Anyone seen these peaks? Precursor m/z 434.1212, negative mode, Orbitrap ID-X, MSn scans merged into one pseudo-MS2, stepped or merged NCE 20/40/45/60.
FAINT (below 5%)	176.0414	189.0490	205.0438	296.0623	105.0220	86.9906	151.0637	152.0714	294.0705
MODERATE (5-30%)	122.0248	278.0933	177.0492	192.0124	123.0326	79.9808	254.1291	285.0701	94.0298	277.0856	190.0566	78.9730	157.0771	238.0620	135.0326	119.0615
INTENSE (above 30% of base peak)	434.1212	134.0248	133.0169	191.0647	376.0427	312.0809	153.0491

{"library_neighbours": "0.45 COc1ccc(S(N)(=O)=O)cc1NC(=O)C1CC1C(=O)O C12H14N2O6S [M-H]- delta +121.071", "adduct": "[M-H]-", "neutral_mass": "435.1286", "candidate_formulas": "C20H25N3O4S2 (-0.4 ppm), C14H25Cl2F6N3O (+1.4 ppm), C13H22F5N7S2 (-3.1 ppm); 106 CHNOPSFCl formulas within 5 ppm", "formula": "C20H25N3O4S2", "fragments": "376.0427 C16H14N3O4S2-; 191.0647 C10H11N2S-; 190.0566 C10H10N2S-; 177.0492 C9H9N2S-; 79.9808 H2NO2S-", "smiles": "CCOc1ccc(OCC)c(NS(=O)(=O)c2c(C)sc(C)c2-c2cc(C)[nH]n2)c1"}
